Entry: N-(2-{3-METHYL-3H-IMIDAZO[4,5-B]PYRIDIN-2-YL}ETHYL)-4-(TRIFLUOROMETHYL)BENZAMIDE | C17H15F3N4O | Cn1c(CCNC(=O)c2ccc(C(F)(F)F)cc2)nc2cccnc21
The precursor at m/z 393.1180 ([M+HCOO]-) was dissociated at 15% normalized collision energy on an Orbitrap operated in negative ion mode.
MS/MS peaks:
m/z 44.9979 intensidad 0.065
m/z 188.0330 intensidad 1.000 C8H5F3NO-
m/z 347.1136 intensidad 0.695 C17H14F3N4O-
